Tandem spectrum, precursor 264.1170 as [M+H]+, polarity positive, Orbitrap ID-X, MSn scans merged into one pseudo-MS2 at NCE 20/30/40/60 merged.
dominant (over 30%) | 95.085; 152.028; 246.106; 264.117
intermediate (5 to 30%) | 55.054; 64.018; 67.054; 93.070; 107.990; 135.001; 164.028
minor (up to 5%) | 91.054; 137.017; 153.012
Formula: C13H17N3OS
Fragments: 246.106 C13H16N3S+; 152.028 C6H6N3S+; 95.085 C7H11+
Rdbe: 7
Groups: alcohol; thiophene; pyrimidine
Smiles: OC1(CNc2ncnc3sccc23)CCCCC1
